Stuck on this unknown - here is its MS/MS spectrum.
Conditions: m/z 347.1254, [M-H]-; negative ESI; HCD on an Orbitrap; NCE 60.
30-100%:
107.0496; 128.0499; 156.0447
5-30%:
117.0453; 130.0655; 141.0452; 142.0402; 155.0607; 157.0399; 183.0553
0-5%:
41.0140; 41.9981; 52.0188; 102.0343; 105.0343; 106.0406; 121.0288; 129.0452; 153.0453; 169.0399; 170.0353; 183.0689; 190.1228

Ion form [M-H]-; neutral M computed as 347.1254 + 1.0073 = 348.1327.
Formula: C18H16N6O2, -2.3 ppm, RDBE 14 (one of 42 candidates at 5 ppm).
Peak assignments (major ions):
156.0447 C10H6NO-, loss of C8H9N5O
155.0607 C10H7N2-, loss of C8H8N4O2
141.0452 C9H5N2-, loss of C9H10N4O2
128.0499 C9H6N-, loss of C9H9N5O2
107.0496 C7H7O-, loss of C11H8N6O
These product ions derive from CC1=C(C(=O)OCc2ccccc2)C(c2ccccn2)n2nnnc2N1, molecular formula C18H16N6O2.
